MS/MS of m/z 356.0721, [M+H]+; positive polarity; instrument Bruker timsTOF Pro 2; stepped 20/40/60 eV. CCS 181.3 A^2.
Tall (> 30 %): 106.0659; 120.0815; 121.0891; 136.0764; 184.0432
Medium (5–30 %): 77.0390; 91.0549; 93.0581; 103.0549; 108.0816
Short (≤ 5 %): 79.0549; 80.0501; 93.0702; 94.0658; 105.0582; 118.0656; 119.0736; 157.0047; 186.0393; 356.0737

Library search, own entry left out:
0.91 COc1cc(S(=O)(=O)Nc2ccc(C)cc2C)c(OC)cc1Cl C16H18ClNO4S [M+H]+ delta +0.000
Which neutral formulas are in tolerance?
C16H18ClNO4S (+0.9 ppm), C16H11FN5O2P (+3.9 ppm), C11H22Cl2F2NO3P (-9.6 ppm); 118 CHNOPSFCl formulas within 10 ppm
Which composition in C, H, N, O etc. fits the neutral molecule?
C16H18ClNO4S
Substructure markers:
77.0390 = phenyl
From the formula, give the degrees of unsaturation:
8
Notes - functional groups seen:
methoxy, aniline nitrogen, sulfonamide, benzene ring, aryl chloride
Proposed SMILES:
COc1cc(S(=O)(=O)Nc2cccc(C)c2C)c(OC)cc1Cl
Compound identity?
4-chloro-N-(2,3-dimethylphenyl)-2,5-dimethoxybenzene-1-sulfonamide
